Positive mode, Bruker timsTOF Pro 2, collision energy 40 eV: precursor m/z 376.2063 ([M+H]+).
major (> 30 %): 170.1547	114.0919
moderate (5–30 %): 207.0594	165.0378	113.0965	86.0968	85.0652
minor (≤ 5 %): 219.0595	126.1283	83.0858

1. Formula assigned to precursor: C20H30N3O2S+
2. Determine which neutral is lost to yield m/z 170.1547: C10H10N2OS
3. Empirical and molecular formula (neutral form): C20H29N3O2S
4. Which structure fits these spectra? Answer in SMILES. CCN(Cc1nnc(-c2cc3c(s2)CCCC3)o1)C1CCOC(C)(C)C1
